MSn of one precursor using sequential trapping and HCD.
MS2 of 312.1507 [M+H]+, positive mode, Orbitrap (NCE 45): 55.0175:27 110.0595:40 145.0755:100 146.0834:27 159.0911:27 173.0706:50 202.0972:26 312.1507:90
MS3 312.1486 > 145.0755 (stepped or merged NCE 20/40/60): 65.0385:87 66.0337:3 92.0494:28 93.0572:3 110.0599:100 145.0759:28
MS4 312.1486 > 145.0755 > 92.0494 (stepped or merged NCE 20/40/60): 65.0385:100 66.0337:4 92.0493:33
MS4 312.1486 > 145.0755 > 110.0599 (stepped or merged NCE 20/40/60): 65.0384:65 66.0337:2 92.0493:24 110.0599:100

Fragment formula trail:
C18H19FN3O+ -(C9H10FNO)-> C9H9N2+ -(C3H3N)-> C6H6N+
{"formula": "C18H18FN3O", "name": "N-(4-fluorobenzyl)-N,2,6-trimethylimidazo[1,2-a]pyridine-3-carboxamide", "smiles": "Cc1ccc2nc(C)c(C(=O)N(C)Cc3ccc(F)cc3)n2c1"}
